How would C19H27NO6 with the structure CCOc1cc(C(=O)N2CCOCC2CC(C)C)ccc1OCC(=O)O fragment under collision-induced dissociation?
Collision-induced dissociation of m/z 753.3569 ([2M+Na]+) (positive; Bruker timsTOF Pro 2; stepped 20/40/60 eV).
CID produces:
203.0682;56
203.0726;40
206.1475;107
388.1743;1000
Ion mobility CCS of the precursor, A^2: 273.3
